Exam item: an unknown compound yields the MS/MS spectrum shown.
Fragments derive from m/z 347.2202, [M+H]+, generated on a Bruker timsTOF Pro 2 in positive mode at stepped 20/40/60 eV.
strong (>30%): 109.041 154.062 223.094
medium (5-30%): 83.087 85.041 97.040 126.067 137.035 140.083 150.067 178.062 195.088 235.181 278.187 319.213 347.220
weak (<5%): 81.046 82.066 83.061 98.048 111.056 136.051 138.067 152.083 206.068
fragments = 223.094 C8H11N6O2+, 126.067 C5H8N3O+, 109.041 C5H5N2O+, 97.040 C4H5N2O+, 85.041 C3H5N2O+
formula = C17H26N6O2
rdbe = 8
groups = amide
smiles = Cc1nnc(Cn2nnc(C(=O)NCC3(CC(C)C)CCC3)c2C)o1
